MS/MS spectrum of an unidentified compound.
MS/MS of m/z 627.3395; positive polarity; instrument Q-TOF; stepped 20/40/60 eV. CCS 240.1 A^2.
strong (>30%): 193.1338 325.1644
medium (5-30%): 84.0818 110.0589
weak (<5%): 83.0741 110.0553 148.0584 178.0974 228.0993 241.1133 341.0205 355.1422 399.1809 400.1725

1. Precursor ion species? [2M+Na]+
2. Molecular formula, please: C16H22N4O2
3. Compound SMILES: Cc1nc(CN2CCCCC2c2noc(C3CC3)n2)oc1C
